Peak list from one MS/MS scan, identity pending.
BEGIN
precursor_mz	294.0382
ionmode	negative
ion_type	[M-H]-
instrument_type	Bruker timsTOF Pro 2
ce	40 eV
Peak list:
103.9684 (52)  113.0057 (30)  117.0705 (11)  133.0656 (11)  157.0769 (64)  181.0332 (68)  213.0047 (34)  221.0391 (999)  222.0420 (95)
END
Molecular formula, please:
C12H13N3O2S2
Suggested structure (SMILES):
Cc1nnc(NS(=O)(=O)c2ccc3c(c2)CCC3)s1
